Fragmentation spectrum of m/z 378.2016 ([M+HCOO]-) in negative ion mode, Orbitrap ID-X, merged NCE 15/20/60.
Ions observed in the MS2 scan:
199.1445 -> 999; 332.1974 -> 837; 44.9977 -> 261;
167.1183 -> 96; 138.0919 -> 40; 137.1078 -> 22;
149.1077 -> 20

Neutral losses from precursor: CH2O2 (formic acid from the adduct) to 332.1974
Deduce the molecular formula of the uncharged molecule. C18H27N3O3
Calc. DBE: 7
List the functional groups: amide, methoxy, urea, benzene ring, piperidine
Structure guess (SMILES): COCC(C)NC(=O)C1CCCN(C(=O)Nc2cccc(C)c2)C1
